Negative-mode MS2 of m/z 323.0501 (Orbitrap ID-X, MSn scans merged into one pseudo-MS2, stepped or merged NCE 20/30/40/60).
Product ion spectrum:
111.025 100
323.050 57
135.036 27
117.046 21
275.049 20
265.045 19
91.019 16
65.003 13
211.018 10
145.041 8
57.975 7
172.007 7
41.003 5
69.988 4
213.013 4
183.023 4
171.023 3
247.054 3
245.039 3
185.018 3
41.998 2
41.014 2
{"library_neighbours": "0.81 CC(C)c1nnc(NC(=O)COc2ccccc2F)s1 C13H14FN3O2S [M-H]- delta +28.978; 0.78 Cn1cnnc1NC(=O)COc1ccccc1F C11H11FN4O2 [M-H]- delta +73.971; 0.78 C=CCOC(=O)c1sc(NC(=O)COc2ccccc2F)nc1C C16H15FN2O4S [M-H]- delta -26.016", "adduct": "[M-H]-", "formula": "C14H13FN2O4S", "smiles": "COC(=O)c1sc(NC(=O)COc2ccccc2F)nc1C"}
